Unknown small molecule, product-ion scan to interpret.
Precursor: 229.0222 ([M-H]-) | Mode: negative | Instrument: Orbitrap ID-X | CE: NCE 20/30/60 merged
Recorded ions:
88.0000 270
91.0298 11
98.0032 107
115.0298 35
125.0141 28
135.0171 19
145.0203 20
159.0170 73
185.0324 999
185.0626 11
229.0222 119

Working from [M-H]-: M = 229.0222 + 1.0073 = 230.0295 Da.
We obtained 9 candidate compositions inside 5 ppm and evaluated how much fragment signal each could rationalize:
C12H4F2N2O +1.3 ppm, 30%
C9H5F3N2O2 -3.6 ppm, 98%
C5H11ClN2O6 -4.7 ppm, 69%
m/z 98.0032 unexplained by C5H11ClN2O6; explained by C9H5F3N2O2 as C7N-.
Chosen: C9H5F3N2O2. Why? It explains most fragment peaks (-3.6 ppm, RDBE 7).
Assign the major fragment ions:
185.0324 C8H4F3N2-, loss of carbon dioxide (CO2)
115.0298 C7H3N2-, loss of C2HF3O2
98.0032 C7N-, loss of C2H4F3NO2
All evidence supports C9H5F3N2O2 with the connectivity O=C(O)c1ccn2cc(C(F)(F)F)nc2c1.
